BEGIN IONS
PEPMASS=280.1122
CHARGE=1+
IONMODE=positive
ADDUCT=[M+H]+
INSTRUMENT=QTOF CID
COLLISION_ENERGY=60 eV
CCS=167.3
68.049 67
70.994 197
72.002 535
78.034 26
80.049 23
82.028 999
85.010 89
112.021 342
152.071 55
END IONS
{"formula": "C13H17N3O2S", "groups": "amide, thiazole", "smiles": "Cc1csc(CNC(=O)c2c(C)noc2C(C)C)n1"}
